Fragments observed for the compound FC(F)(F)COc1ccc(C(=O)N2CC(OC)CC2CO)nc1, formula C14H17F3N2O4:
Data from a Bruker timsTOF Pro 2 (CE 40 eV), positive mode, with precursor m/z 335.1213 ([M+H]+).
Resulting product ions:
strong (>30%): 176.033 [C7H5F3NO+]
medium (5-30%): 82.066 [C5H8N+] 114.093 [C6H12NO+] 194.043 204.028 [C8H5F3NO2+]
weak (<5%): 80.051 259.069 [C11H10F3N2O2+] 317.111 [C14H16F3N2O3+]
CCS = 173.6
